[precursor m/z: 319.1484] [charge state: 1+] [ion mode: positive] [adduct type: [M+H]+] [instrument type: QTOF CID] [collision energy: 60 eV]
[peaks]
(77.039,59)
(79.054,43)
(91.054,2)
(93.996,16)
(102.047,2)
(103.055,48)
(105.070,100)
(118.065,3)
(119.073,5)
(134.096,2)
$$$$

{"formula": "C17H22N2O2S", "smiles": "CNS(=O)(=O)c1cccc(C(C)NCc2cccc(C)c2)c1"}
